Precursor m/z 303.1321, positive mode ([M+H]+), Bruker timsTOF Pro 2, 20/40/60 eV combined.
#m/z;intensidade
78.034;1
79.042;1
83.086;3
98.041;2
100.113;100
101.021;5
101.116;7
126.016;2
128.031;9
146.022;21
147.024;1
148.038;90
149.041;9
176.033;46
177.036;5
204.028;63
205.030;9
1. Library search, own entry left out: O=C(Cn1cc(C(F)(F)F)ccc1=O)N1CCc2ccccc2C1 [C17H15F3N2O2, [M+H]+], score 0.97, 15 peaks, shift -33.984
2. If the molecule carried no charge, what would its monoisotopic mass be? 302.1242
3. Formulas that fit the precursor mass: C16H21ClF2O (-0.3 ppm), C14H17F3N2O2 (+2.0 ppm), C8H20ClFN6O3 (-7.0 ppm), C9H18N8O2S (-8.3 ppm); 38 CHNOPSFCl formulas within 10 ppm
4. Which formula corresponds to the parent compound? C14H17F3N2O2
5. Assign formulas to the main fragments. 204.028 C8H5F3NO2+; 176.033 C7H5F3NO+; 148.038 C6H5F3N+; 146.022 C6H3F3N+; 100.113 C6H14N+
6. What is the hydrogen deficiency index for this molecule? 6
7. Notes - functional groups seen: amide, pyridine, piperidine, trifluoromethyl
8. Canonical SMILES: CC1CCCN(C(=O)Cn2cc(C(F)(F)F)ccc2=O)C1
